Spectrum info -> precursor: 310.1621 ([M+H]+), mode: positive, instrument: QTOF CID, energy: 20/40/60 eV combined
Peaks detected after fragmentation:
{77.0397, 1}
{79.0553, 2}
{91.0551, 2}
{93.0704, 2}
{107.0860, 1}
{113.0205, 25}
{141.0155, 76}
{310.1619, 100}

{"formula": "C17H21F2NO2", "smiles": "O=C(c1ccc(F)c(F)c1)N1CCC2(CCC(O)CC2)CC1", "name": "3-(3,4-difluorobenzoyl)-3-azaspiro[5.5]undecan-9-ol"}
